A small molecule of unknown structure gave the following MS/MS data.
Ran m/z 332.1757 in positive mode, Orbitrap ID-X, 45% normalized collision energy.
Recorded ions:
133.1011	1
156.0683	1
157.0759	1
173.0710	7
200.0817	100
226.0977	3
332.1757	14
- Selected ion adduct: [M+H]+
- Composition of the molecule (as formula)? C21H21N3O
- Write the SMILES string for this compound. Cc1ccc(C(C)NC(=O)c2ccc(-c3cccnc3)nc2)c(C)c1
